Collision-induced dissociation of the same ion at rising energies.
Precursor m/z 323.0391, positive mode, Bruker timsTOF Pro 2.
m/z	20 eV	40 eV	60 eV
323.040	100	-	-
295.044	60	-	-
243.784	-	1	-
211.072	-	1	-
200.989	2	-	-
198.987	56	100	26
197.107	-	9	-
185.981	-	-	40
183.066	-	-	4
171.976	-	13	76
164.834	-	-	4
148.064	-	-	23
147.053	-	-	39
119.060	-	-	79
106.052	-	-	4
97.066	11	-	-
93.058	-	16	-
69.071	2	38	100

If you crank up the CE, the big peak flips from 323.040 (C14H16BrN2O2+) to 69.071 (C5H9+).
Q: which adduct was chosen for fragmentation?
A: [M+H]+
Q: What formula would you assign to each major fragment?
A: 295.044 C13H16BrN2O+, 198.987 C7H8BrN2+, 185.981 C6H7BrN2+, 171.976 C6H7BrN+, 148.064 C8H8N2O+, 119.060 C7H7N2+, 97.066 C6H9O+, 93.058 C6H7N+
Q: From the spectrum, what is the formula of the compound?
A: C14H15BrN2O2
Q: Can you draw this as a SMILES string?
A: O=C1CN(C(=O)C2CCCC2)c2ccc(Br)cc2N1
